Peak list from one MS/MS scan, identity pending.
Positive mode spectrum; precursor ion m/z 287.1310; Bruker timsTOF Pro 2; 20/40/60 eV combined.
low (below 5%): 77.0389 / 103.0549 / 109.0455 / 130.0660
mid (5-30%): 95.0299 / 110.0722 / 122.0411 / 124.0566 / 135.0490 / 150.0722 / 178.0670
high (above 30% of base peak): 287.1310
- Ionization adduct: [M+H]+
- So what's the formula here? C15H15FN4O
- Key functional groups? lactam, benzene ring, aryl fluoride
- 2D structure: O=C1C(n2cc(C3CC3)nn2)CCN1c1ccccc1F
